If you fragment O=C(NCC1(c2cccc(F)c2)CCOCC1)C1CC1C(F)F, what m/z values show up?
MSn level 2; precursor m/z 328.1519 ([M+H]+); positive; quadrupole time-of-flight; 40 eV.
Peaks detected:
# above 30% of base peak
91.0356 [C4H5F2+] / 109.0451 [C7H6F+] / 119.0308 [C5H5F2O+] / 147.0610 [C10H8F+]
# 5-30%
71.0295 [C4H4F+] / 116.0509 [C5H7FNO+] / 123.0609 [C8H8F+] / 135.0605 [C9H8F+] / 149.0767 / 160.0686 [C11H9F+] / 163.0918 [C11H12F+] / 175.0925
CCS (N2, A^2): 172.6
